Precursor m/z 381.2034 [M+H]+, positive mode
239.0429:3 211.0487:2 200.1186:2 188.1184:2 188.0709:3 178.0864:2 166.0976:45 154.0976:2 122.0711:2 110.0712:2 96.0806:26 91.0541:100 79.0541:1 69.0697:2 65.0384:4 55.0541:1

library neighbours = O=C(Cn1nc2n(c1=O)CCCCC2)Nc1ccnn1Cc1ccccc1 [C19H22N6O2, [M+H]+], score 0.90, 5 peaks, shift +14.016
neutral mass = 380.1961
candidate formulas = C20H24N6O2 (+0.1 ppm), C9H27ClF2N10O2 (-3.6 ppm), C18H29N4O3P (-4.2 ppm), C19H29ClN4O2 (-4.7 ppm); 32 CHNOPSFCl formulas within 5 ppm
formula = C20H24N6O2
fragments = 166.0976 C8H12N3O+; 91.0541 C7H7+
smiles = Cc1cc(NC(=O)Cn2nc3n(c2=O)CCCCC3)n(Cc2ccccc2)n1
instrument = Orbitrap ID-X
collision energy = NCE 60%
